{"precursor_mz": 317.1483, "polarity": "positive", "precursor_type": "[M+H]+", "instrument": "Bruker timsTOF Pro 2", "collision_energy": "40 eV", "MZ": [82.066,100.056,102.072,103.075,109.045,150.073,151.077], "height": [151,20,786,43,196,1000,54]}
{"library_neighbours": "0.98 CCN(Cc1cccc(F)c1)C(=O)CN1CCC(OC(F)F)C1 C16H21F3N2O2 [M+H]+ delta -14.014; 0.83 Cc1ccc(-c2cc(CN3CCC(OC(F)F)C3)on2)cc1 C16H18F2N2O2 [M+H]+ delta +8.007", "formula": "C15H19F3N2O2", "fragments": "150.073 C6H10F2NO+; 109.045 C4H7F2O+; 102.072 C5H9FN+; 82.066 C5H8N+", "groups": "amide; tertiary amine; benzene ring; pyrrolidine; aryl fluoride", "smiles": "CN(Cc1ccc(F)cc1)C(=O)CN1CCC(OC(F)F)C1", "name": "2-[(3S)-3-(difluoromethoxy)pyrrolidin-1-yl]-N-[(4-fluorophenyl)methyl]-N-methylacetamide"}
